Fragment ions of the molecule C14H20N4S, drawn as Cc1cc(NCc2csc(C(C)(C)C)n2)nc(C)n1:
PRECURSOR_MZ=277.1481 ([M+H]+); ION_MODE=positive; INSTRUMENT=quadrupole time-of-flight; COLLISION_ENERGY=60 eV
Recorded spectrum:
m/e Relative label
66.0347 3
70.9960 100
83.0615 22
85.0115 9
98.0063 93 C4H4NS+
107.0607 3 C6H7N2+
112.0224 17
123.0805 2 C6H9N3+
124.0219 3 C6H6NS+
124.0877 72 C6H10N3+
138.0381 7 C7H8NS+
139.0441 4 C7H9NS+
154.0694 3 C8H12NS+
261.1190 2 C13H17N4S+
